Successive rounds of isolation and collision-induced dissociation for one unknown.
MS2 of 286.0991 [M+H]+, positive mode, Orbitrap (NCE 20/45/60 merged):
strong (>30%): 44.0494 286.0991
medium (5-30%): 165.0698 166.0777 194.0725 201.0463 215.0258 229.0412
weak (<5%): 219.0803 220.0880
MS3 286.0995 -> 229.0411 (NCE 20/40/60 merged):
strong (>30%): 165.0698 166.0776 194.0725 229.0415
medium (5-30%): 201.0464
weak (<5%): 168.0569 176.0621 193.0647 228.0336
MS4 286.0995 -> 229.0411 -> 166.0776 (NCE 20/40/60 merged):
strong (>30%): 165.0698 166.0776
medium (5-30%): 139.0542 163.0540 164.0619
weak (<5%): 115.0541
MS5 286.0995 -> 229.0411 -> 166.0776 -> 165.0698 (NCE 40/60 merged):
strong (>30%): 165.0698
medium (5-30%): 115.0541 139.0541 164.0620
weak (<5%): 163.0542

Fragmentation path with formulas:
C17H17ClNO+ -(C3H7N)-> C14H10ClO+ -(CClO)-> C13H10+ -(H)-> C13H9+
1. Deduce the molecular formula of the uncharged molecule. C17H16ClNO
2. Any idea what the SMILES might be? CN1CC2c3ccccc3Oc3ccc(Cl)cc3C2C1
3. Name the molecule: Asenapine
